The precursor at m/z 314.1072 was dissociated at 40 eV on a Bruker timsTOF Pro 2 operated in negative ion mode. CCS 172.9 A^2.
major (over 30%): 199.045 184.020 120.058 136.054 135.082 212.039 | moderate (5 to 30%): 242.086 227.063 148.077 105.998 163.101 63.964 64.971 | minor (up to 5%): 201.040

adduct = [M-H]-
formula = C14H21NO5S
groups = carboxylic acid; methoxy; sulfonamide; benzene ring
smiles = CCN(C(C)C(=O)O)S(=O)(=O)c1cc(C)c(OC)c(C)c1
